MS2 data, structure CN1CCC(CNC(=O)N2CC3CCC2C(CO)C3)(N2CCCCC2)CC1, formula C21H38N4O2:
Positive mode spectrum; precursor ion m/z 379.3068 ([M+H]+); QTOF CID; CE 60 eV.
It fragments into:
30-100% at m/z 79.0546; 91.0545; 105.0704; 107.0860; 150.0917; 153.1027; 168.1027.
5-30% at m/z 77.0392; 81.0703; 93.0704; 94.0654; 95.0856; 97.1013; 110.0970; 122.0969; 251.1759.
